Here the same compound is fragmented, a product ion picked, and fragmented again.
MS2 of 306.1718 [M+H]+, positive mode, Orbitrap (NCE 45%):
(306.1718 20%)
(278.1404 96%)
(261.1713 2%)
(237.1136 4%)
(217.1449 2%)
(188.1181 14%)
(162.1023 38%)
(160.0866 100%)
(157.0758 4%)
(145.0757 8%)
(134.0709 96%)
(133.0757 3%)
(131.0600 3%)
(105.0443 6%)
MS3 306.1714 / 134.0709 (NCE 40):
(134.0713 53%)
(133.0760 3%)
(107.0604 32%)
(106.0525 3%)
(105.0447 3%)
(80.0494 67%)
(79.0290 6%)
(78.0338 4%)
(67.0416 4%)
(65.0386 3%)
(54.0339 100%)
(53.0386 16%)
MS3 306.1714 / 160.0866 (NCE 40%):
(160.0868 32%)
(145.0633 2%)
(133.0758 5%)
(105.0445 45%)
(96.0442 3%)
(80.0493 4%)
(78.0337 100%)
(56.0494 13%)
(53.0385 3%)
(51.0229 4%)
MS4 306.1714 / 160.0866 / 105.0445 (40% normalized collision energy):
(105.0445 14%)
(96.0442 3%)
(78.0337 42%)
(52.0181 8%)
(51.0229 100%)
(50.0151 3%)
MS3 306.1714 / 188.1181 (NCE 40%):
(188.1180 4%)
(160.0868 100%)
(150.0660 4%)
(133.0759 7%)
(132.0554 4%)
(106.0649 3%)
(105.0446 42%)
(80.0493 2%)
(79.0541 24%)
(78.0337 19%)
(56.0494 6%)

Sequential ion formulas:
C18H20N5+, minus C11H12N2 gives C7H8N3+
C18H20N5+, minus C9H10N2 gives C9H10N3+, minus C3H5N gives C6H5N2+
C18H20N5+, minus C7H6N2 gives C11H14N3+
formula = C18H19N5
smiles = n1cnc(C2CCC2)cc1N1CC(n2cnc3ccccc32)C1
